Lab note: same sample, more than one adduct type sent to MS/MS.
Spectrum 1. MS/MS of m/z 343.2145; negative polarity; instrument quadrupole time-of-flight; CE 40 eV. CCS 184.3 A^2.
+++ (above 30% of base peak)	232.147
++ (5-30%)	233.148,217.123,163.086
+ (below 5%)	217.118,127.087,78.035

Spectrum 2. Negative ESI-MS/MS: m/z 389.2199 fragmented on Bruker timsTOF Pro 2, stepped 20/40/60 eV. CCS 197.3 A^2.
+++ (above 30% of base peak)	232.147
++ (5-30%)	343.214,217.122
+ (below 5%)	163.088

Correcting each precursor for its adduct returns 344.2218 from 343.2145 as [M-H]-; 344.2217 from 389.2199 as [M+HCOO]-.
FORMULA	C19H28N4O2
FRAGMENTS	from the [M-H]- precursor, 163.086 C9H11N2O-; 78.035 C5H4N-
SMILES	CC(NC(=O)C1CCCN(C(=O)NC2CCCC2)C1)c1ccncc1
